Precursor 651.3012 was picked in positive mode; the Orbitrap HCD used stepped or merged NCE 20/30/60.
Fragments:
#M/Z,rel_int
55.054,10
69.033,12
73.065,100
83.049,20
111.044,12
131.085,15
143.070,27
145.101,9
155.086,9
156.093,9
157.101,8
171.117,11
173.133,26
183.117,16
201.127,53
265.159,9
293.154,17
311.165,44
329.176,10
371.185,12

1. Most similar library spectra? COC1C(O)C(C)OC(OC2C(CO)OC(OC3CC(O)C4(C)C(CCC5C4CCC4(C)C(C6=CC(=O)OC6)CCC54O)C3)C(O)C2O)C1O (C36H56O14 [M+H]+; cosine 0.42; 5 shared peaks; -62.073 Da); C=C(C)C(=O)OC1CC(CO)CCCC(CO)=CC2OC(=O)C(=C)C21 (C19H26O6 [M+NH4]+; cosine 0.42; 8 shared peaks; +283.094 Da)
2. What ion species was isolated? [M+H]+
3. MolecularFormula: C33H46O13
4. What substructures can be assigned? ester, epoxide
5. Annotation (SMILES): CCC(C)(OC(C)=O)C(=O)OC1C(OC(C)=O)CC2C(C)(C3CC4C=COC4O3)C(C)CC(OC(C)=O)C2(COC(C)=O)C12CO2
6. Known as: Clerodendrin b acetate
7. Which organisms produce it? Volkameria inermis
